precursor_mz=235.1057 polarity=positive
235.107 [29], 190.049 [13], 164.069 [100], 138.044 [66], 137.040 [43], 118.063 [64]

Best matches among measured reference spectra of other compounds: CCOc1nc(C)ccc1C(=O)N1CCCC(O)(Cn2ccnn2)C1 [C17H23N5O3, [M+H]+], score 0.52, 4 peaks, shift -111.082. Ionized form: [M+Na]+. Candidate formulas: C10H16N2O3 (+1.8 ppm), C8H18F2N2S (+2.8 ppm), C7H17FN2O4 (-3.6 ppm). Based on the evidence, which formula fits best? C10H16N2O3. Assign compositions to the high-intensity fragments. 118.063 C6H9NNa+. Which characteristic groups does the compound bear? carboxylic acid, urea, piperidine, pyrrolidine. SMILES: C1CC2CC1C(C(=O)O)N2C(=O)NCC. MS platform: Orbitrap ID-X. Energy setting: 30% (normalized).
